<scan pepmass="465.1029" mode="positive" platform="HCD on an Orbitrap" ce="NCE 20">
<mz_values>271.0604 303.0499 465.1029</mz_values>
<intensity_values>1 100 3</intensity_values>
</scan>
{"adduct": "[M+H]+", "formula": "C21H20O12", "fragments": "303.0499 C15H11O7+", "np_class": "Shikimates and Phenylpropanoids / Flavonoids", "name": "Quercimeritrin", "smiles": "O=c1c(O)c(-c2ccc(O)c(O)c2)oc2cc(OC3OC(CO)C(O)C(O)C3O)cc(O)c12", "reported_from": "Salix purpurea, Salix pentandroides, among others"}
